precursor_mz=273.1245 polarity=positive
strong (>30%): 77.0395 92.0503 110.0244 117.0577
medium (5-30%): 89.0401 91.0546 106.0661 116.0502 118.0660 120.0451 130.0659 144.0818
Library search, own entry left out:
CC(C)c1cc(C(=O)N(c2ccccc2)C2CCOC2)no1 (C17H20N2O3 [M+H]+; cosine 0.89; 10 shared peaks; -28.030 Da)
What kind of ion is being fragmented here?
[M+H]+
Formula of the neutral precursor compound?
C15H16N2O3
Do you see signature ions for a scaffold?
77.0395 = phenyl
Enter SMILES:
Cc1cc(C(=O)N(c2ccccc2)C2CCOC2)no1
Compound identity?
5-methyl-N-(oxolan-3-yl)-N-phenyl-1,2-oxazole-3-carboxamide
Instrument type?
Bruker timsTOF Pro 2
Which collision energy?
60 eV
